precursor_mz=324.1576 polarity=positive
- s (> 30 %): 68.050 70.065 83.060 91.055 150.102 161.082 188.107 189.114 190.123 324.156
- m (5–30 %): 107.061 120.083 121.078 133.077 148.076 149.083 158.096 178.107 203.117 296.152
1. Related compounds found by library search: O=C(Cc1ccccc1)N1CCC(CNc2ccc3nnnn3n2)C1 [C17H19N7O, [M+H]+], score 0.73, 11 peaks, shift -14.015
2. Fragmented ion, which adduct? [M+H]+
3. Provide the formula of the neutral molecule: C16H17N7O
4. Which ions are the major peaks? 188.107 C12H14NO+, 91.055 C7H7+, 83.060 C4H7N2+
5. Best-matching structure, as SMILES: O=C(Cc1ccccc1)N1CCC(Nc2ccc3nnnn3n2)C1
6. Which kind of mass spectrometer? Bruker timsTOF Pro 2
7. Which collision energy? 20 eV
8. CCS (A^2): 170.7
